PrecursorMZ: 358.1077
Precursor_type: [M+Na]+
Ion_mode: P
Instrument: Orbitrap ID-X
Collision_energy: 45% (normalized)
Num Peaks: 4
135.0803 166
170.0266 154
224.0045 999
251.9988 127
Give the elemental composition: C17H21NO4S
Fragment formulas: 170.0266 C7H8NO2S+
Structure, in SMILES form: Cc1ccccc1OCC(=O)NCC(OCCO)c1ccsc1
